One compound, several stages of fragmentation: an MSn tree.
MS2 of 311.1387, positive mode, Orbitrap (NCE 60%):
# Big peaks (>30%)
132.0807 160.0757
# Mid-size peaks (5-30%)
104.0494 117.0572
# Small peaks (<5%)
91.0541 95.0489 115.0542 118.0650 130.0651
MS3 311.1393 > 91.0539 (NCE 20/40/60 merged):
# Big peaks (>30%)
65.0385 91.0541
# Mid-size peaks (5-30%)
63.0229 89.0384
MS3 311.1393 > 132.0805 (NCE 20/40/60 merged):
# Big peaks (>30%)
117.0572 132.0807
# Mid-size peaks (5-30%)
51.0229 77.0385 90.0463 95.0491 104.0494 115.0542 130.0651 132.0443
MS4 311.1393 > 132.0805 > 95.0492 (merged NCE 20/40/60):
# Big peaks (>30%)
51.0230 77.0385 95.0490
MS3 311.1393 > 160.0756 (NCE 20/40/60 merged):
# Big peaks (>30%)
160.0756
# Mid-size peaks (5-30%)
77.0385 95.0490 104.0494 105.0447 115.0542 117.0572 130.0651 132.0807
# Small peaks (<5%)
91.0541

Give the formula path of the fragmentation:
C18H19N2O3+ -(C11H12N2O3)-> C7H7+
C18H19N2O3+ -(C9H9NO3)-> C9H10N+
C18H19N2O3+ -(C8H9NO2)-> C10H10NO+
Adduct: [M+H]+
Formula: C18H18N2O3
Smiles: O=C(COc1ccccc1)NC1CC(=O)N(c2ccccc2)C1
